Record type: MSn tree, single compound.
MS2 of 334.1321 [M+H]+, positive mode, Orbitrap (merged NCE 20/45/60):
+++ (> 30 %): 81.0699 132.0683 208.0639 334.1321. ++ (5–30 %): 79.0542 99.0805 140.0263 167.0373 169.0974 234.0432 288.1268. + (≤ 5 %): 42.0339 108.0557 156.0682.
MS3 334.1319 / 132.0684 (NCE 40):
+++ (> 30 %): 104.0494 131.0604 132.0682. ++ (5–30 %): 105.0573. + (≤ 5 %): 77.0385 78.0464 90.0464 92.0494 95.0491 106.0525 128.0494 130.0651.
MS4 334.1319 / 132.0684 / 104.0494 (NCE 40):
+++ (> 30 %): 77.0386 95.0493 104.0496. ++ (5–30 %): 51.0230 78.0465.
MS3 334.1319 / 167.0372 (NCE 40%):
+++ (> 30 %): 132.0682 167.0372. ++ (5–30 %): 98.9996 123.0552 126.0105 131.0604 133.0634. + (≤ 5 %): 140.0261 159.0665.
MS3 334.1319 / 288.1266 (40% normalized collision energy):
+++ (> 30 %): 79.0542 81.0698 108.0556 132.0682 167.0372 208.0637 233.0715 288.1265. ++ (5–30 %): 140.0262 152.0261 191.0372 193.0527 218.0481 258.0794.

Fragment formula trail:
C17H21ClN3O2+, minus CH2O2 gives C16H19ClN3+
formula	C17H20ClN3O2
smiles	Cc1cc(NC(=O)C2CCC(C)(C)O2)n(-c2ccc(Cl)cc2)n1
